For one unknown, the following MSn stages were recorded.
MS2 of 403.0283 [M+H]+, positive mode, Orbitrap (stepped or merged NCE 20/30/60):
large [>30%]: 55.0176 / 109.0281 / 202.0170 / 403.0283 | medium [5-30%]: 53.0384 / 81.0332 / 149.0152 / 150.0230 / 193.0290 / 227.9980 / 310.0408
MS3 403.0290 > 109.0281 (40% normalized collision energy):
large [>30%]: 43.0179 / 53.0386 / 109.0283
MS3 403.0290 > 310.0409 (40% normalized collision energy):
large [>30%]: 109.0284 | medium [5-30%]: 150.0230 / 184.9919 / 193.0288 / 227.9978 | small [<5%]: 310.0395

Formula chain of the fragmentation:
C16H17Cl2N2O4S+ -(C10H12Cl2N2O2S)-> C6H5O2+
C16H17Cl2N2O4S+ -(CH3NO2S)-> C15H14Cl2NO2+
Q: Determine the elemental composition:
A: C16H16Cl2N2O4S
Q: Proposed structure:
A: c12cc(Cl)cc(Cl)c1CCN(C(=O)c1cc(S(=O)(=O)NC)oc1C)C2
